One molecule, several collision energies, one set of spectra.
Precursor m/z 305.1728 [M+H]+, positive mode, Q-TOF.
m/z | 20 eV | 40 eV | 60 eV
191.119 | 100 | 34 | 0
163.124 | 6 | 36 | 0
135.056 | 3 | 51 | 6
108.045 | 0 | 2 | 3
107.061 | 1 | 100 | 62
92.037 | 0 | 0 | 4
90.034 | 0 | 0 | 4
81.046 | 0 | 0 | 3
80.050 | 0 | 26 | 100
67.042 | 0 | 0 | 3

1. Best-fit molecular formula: C14H20N6O2
2. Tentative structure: C1(c2c(C(=O)Nc3n[nH]c(OC)n3)cnn2CC(C)C)CC1
